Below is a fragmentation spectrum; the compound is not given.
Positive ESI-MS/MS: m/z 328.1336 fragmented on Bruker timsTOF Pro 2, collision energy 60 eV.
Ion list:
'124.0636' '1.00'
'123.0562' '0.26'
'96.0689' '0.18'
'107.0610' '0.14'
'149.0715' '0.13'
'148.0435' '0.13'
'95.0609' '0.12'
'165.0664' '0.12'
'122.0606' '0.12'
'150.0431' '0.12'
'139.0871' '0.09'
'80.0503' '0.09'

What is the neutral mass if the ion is [M+H]+? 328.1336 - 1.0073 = 327.1263 Da.
My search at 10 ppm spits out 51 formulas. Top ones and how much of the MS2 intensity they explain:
C9H16F3N7O3 -1.1 ppm, 100%
C12H15F2N7O2 +2.4 ppm, 100%
C14H21N3O4S +3.2 ppm, 100%
Same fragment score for C14H21N3O4S and C9H16F3N7O3; reported formula C14H21N3O4S (error +3.2 ppm, RDBE 6).
Fragment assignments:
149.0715 C8H9N2O+, loss of C6H13NO3S
148.0435 C5H10NO2S+, loss of C9H12N2O2
124.0636 C6H8N2O+, loss of C8H14NO3S
123.0562 C6H7N2O+, loss of C8H15NO3S
107.0610 C6H7N2+, loss of C8H15NO4S
96.0689 C5H8N2+, loss of C9H14NO4S
95.0609 C5H7N2+, loss of C9H15NO4S
Which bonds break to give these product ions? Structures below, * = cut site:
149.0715 *CC(=O)Nc1ccc(*)nc1C
148.0435 *C1CS(=O)(=O)CCN1C
107.0610 *Nc1ccc(*)nc1C
In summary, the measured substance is COc1ccc(NC(=O)CC2CS(=O)(=O)CCN2C)c(C)n1, of composition C14H21N3O4S.
